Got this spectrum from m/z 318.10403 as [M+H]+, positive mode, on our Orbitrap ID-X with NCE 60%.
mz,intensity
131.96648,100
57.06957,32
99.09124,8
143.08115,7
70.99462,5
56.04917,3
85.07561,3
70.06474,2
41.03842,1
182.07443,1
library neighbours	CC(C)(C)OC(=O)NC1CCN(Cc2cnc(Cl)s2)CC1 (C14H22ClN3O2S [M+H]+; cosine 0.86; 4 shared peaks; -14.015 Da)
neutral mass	317.0965
formula	C13H20ClN3O2S
fragments	143.08115 C6H11N2O2+, 131.96648 C4H3ClNS+, 99.09124 C5H11N2+, 57.06957 C4H9+
smiles	CC(C)(C)OC(=O)N1CCN(Cc2cnc(Cl)s2)CC1
